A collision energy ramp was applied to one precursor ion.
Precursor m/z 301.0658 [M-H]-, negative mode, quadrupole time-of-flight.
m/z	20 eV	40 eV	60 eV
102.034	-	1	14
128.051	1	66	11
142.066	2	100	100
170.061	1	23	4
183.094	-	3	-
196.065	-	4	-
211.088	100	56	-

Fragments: 211.088 C13H11N2O-; 128.051 C9H6N-
Formula: C15H14N2O3S
Smiles: O=C(NC1(C(=O)O)CCSC1)c1nccc2ccccc12
